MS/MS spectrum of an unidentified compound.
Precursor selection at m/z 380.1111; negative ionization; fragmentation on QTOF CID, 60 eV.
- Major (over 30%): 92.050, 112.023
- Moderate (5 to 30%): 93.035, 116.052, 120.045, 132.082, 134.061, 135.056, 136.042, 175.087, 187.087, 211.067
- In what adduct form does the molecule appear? [M-H]-
- Neutral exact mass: 381.1181
- Calculated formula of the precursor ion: C17H22N3O3S2-
- Which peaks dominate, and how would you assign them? 211.067 C10H13NO2S-, 134.061 C8H8NO-, 132.082 C9H10N-, 120.045 C7H6NO-, 116.052 C8H6N-, 112.023 C5H6NS-, 92.050 C6H6N-
- Interpret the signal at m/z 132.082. C9H10N-
- To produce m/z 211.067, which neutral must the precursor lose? C7H9N2OS
- What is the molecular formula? C17H23N3O3S2
- Degree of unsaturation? 8
- What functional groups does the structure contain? amide, sulfonamide, benzene ring, thiazole
- Canonical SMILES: Cc1nc(CCNC(=O)c2ccc(S(=O)(=O)NC(C)(C)C)cc2)cs1
- Compound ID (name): 4-(tert-butylsulfamoyl)-N-[2-(2-methyl-1,3-thiazol-4-yl)ethyl]benzamide
